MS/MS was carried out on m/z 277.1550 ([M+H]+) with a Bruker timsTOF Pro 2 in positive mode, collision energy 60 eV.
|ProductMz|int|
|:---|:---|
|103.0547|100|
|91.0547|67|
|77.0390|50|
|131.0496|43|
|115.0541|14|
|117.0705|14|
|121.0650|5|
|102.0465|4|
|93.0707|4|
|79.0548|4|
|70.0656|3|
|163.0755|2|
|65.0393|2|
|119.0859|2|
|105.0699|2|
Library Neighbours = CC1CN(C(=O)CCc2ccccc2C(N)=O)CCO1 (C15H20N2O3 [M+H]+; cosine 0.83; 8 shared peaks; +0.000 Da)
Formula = C15H20N2O3
Diagnostic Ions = 91.0547 = benzyl/tropylium; 77.0390 = phenyl; 70.0656 = pyrrolinium (proline/pyrrolidine immonium)
Smiles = COC(=O)c1ccc(CCN2CCCC2C(N)=O)cc1
